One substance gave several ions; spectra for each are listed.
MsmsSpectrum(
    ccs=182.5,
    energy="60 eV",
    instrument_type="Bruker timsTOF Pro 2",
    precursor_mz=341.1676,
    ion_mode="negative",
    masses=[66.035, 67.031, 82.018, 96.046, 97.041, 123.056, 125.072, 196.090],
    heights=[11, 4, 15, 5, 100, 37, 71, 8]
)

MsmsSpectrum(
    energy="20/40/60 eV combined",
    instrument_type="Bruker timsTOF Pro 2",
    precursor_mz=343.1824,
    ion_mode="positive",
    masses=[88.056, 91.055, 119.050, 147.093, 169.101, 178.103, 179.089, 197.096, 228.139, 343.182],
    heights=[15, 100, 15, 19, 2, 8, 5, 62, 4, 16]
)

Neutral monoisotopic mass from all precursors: 342.1749 from 341.1676 as [M-H]-; 342.1751 from 343.1824 as [M+H]+.
{"formula": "C20H23FN2O2", "fragments": "from the [M+H]+ precursor, 197.096 C14H13O+, 147.093 C6H12FN2O+, 119.050 C8H7O+, 91.055 C7H7+, 88.056 C4H7FN+", "smiles": "c1cccc(COc2ccccc2CN(C)C(=O)C2CC(F)CN2)c1"}
